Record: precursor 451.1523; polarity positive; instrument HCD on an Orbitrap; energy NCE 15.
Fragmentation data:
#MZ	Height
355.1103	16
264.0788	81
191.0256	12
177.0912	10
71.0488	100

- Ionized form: [M+H]+
- Formula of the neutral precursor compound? C23H27ClO7
- Structure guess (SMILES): OCC1OC(c2ccc(Cl)c(Cc3ccc(OC4CCOC4)cc3)c2)C(O)C(O)C1O
- Substance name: Empagliflozin
